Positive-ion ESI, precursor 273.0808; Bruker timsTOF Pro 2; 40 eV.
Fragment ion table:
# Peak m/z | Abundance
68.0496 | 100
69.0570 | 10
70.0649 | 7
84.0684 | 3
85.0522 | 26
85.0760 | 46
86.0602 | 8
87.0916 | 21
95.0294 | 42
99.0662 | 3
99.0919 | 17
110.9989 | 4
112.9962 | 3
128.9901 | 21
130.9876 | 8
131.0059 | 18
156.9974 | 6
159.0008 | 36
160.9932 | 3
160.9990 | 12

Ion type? [M+H]+. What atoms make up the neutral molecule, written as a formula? C12H14ClFN2O2. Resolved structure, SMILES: O=C(COc1ccc(F)cc1Cl)N1CCNCC1.
